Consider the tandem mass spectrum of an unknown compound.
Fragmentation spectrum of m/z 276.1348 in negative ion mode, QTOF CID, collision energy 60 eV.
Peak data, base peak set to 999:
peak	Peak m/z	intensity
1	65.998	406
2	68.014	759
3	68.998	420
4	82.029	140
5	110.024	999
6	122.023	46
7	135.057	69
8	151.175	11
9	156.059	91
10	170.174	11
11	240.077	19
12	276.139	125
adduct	[M-H]-
neutral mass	277.1426
precursor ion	C14H18N3O3-
fragments	135.057 C7H7N2O-, 110.024 C5H4NO2-, 82.029 C4H4NO-
formula	C14H19N3O3
rdbe	7
groups	amide; methoxy; secondary amine; pyridine; pyrrolidine
smiles	COc1cc(=O)[nH]cc1C(=O)NC12CCCC1NCC2
